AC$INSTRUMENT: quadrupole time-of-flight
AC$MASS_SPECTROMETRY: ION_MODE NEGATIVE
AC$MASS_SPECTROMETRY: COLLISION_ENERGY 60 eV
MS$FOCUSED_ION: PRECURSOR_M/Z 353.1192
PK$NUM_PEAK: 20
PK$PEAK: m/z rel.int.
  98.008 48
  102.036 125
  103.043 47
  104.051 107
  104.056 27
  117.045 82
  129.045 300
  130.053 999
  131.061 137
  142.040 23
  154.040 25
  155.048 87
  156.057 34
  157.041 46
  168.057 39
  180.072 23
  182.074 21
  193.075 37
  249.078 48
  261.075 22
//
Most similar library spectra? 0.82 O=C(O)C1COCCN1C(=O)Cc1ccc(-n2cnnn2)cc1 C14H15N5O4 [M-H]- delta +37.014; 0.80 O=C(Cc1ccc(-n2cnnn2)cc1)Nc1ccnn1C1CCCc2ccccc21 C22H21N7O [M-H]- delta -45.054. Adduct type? [M-H]-. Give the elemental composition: C17H18N6OS. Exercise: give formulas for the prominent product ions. 104.051 C7H6N-; 102.036 C7H4N-; 98.008 C4H4NS-. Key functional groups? amide, benzene ring, thiazole. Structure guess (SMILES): Cc1cnc(C(NC(=O)Cc2ccc(-n3cnnn3)cc2)C2CC2)s1.
